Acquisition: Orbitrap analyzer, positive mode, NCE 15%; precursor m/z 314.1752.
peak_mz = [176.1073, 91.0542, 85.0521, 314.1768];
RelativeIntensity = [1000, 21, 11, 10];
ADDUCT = [M+H]+
FORMULA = C19H23NO3
DIAGNOSTIC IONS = 91.0542 = benzyl/tropylium
CLASS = Benzenoids > Phenol ethers
SMILES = CCOc1ccccc1OC(c1ccccc1)C1CNCCO1
NAME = Reboxetine
